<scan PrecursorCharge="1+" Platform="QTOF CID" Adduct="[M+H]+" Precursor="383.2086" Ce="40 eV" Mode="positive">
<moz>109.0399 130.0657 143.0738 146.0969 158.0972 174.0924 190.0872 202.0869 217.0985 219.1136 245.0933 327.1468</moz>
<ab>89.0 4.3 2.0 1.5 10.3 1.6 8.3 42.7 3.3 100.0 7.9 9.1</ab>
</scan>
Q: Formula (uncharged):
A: C21H26N4O3
Q: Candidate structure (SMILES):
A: Cc1c(C(=O)N2CCc3c(cccc3N3CCOC3=O)C2)cnn1C(C)(C)C
